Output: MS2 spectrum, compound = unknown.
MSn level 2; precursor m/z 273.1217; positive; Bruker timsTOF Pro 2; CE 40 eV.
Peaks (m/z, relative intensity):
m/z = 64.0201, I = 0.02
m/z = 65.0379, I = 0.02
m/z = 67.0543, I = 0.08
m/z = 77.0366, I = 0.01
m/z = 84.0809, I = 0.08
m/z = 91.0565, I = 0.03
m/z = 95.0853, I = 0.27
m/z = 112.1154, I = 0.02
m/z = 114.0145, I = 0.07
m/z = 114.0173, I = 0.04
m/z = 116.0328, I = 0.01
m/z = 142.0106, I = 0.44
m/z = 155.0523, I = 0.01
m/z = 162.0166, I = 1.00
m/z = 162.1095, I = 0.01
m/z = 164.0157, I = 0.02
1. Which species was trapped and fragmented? [M+H-H2O]+
2. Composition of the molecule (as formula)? C13H17F3N2O2
3. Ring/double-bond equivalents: 5
4. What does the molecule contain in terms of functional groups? amide; alcohol; trifluoromethyl
5. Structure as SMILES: O=C(NCC1(CCO)CCC1)c1ccc(C(F)(F)F)[nH]1
